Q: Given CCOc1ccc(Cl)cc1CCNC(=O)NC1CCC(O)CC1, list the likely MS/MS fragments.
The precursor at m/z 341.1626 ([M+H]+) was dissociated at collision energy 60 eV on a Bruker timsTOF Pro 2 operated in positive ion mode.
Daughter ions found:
- [155.0266, 69] C8H8ClO+
- [154.0191, 19] C8H7ClO+
- [145.0525, 47]
- [127.0422, 38]
- [120.0574, 55]
- [119.0493, 28] C8H7O+
- [91.0545, 100] C7H7+
